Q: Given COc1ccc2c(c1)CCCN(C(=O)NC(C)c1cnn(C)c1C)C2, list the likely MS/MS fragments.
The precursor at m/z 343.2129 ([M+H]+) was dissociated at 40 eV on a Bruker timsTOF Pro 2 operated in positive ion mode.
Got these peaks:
big peaks (over 30%): 123.0923 [C7H11N2+]; 135.0810 [C9H11O+]. mid-size peaks (5 to 30%): 97.0767 [C5H9N2+]; 161.0966 [C11H13O+]; 166.0980 [C8H12N3O+].
Ion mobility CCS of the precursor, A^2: 178.0
